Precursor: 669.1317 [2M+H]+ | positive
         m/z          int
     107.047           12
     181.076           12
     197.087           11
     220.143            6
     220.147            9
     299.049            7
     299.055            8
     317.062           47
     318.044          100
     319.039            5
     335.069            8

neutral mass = 334.0623
formula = C15H14N2O5S
fragments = 318.044 C15H12NO5S+
groups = carboxylic acid; amide; sulfonamide; benzene ring
smiles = NC(=O)c1cccc(CNS(=O)(=O)c2ccc(C(=O)O)cc2)c1
instrument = Bruker timsTOF Pro 2
collision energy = 60 eV
ccs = 250.1
